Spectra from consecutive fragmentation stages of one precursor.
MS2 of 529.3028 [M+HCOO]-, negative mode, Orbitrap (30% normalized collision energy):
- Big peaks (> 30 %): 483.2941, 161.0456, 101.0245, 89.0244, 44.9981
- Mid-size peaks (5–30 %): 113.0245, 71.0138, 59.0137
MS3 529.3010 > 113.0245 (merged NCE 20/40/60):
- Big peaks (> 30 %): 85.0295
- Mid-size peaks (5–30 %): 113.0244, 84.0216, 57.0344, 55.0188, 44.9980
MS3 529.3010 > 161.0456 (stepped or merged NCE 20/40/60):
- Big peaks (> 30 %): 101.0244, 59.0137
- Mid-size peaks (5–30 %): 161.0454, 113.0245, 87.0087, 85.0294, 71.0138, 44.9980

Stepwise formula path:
C27H45O10- -(C22H40O7)-> C5H5O3-
C27H45O10- -(C21H36O5)-> C6H9O5-
Question: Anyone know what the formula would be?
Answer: C26H44O8
Question: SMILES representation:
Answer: C=C1C(OC2OC(CO)C(O)C(O)C2O)CC2C(C)(C)C(O)CCC2(C)C1CCC(C)=CCO
Question: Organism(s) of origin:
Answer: Acanthospermum hispidum
